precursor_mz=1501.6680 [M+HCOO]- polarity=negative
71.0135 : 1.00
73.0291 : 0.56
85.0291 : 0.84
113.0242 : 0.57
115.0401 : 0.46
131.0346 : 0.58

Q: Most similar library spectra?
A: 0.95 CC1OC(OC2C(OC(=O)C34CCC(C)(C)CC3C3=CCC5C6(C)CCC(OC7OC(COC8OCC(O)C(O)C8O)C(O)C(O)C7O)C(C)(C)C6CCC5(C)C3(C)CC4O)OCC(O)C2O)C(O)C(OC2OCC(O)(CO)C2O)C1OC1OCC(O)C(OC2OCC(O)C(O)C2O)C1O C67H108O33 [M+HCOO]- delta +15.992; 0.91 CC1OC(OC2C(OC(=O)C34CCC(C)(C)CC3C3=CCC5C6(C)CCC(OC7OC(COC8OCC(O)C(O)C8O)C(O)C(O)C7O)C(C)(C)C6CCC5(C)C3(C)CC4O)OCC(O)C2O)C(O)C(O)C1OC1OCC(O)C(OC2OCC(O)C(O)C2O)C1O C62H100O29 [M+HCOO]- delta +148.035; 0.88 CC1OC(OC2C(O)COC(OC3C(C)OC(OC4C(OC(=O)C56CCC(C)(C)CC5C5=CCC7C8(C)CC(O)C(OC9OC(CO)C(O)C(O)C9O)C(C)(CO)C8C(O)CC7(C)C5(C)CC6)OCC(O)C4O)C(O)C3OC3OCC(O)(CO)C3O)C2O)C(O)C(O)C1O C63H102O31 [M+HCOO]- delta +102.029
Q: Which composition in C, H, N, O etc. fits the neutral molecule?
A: C67H108O34
Q: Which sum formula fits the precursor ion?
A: C68H109O36-
Q: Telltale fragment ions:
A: 113.0242 = hexuronic-acid or hexose ring fragment
Q: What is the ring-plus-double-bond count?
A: 14
Q: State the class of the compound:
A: Prenol lipids / Terpene glycosides
Q: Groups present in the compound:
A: ester, alcohol, glycoside
Q: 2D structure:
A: CC1OC(OC2C(OC(=O)C34CCC(C)(C)CC3C3=CCC5C6(C)CC(O)C(OC7OC(COC8OCC(O)C(O)C8O)C(O)C(O)C7O)C(C)(C)C6CCC5(C)C3(C)CC4O)OCC(O)C2O)C(O)C(OC2OCC(O)(CO)C2O)C1OC1OCC(O)C(OC2OCC(O)C(O)C2O)C1O
Q: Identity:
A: Astersaponin A
Q: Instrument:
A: Orbitrap ID-X
Q: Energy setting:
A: 60% (normalized)
